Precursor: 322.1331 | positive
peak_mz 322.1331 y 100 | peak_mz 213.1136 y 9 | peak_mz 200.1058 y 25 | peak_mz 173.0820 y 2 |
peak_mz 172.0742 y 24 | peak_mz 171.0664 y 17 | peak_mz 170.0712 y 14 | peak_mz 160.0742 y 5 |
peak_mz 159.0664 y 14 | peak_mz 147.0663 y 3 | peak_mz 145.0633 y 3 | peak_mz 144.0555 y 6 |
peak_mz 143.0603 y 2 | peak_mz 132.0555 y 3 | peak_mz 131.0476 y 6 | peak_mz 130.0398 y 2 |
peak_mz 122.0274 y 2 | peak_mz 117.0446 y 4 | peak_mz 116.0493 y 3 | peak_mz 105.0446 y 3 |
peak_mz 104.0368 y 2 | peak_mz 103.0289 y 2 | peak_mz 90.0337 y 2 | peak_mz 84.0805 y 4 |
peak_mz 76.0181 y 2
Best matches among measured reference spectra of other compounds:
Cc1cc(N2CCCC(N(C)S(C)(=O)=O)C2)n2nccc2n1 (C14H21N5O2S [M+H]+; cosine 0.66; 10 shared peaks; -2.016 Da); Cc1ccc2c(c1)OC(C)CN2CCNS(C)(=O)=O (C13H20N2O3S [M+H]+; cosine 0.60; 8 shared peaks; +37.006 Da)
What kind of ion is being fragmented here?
[M+H]+
Uncharged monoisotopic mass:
321.1259
Top-ranked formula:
C14H19N5O2S
Loss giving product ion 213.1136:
C2H7NO2S
SMILES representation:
CN(C1CCCN(c2ncnc3cnccc23)C1)S(C)(=O)=O
Known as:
N-methyl-N-(1-{pyrido[3,4-d]pyrimidin-4-yl}piperidin-3-yl)methanesulfonamide
Instrument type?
Orbitrap ID-X, MSn scans merged into one pseudo-MS2
Which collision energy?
merged NCE 20/40/45/60
